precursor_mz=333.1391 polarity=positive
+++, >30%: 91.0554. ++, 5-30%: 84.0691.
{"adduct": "[M+H]+", "formula": "C16H20N4O2S", "fragments": "91.0554 C7H7+; 84.0691 C4H8N2+", "smiles": "O=S(=O)(Cc1ccccc1)N1CCN(Cc2cnccn2)CC1", "name": "2-[(4-phenylmethanesulfonylpiperazin-1-yl)methyl]pyrazine", "instrument": "Bruker timsTOF Pro 2", "collision_energy": "40 eV", "ccs": "178.3"}
